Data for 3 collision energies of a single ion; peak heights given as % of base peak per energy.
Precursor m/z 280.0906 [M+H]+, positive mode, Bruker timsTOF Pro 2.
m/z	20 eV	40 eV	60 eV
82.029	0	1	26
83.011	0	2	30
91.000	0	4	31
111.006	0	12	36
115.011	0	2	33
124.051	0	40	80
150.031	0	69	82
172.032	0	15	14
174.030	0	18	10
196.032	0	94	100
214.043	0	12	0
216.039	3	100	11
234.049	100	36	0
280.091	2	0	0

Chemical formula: C10H12F3N3O3. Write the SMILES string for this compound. C(C)OC(=O)c1cn(C)nc1NC(=O)CC(F)(F)F.
